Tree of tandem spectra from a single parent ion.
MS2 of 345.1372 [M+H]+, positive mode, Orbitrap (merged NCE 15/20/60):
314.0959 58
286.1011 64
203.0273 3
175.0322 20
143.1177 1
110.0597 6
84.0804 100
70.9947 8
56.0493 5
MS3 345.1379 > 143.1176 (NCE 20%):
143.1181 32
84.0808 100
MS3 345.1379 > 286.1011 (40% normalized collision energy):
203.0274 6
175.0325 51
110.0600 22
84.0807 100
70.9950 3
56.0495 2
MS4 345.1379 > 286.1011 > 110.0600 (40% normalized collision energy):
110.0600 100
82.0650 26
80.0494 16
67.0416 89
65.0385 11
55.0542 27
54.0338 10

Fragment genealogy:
C17H21N4O2S+ -(C10H6N2OS)-> C7H15N2O+
C17H21N4O2S+ -(C2H5NO)-> C15H16N3OS+ -(C9H8N2S)-> C6H8NO+
Formula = C17H20N4O2S
Smiles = c1(CC(=O)N2CCCCC2C(=O)NC)csc(-c2cccnc2)n1
